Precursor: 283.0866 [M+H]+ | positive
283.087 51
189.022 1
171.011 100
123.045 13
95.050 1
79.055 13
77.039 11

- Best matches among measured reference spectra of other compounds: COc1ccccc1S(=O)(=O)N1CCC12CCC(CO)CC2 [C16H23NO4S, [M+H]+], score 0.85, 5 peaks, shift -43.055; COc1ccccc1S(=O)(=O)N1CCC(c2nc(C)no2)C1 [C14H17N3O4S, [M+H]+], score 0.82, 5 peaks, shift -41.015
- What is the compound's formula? C11H14N4O3S
- What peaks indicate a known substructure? 77.039 = phenyl
- What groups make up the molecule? methoxy; sulfonamide; benzene ring
- Proper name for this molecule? N-(3-ethyl-1H-1,2,4-triazol-5-yl)-2-methoxybenzene-1-sulfonamide
- Predicted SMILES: CCc1n[nH]c(NS(=O)(=O)c2ccccc2OC)n1
- Instrument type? Bruker timsTOF Pro 2
- Energy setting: 20 eV
- Collision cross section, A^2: 159.4
